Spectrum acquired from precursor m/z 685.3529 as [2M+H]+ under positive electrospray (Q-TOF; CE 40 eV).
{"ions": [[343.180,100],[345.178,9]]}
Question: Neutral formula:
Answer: C15H26N4O3S
